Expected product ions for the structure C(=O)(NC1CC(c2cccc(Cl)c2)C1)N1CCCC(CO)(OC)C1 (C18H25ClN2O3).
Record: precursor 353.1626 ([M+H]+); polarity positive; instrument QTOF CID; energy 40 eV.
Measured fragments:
mz 81.059 intens 7 <C5H7N+>
mz 84.082 intens 28 <C5H10N+>
mz 94.066 intens 11 <C6H8N+>
mz 96.082 intens 100 <C6H10N+>
mz 114.093 intens 74 <C6H12NO+>
mz 129.070 intens 8 <C10H9+>
mz 146.116 intens 8
mz 165.047 intens 11 <C10H10Cl+>
CCS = 191.5
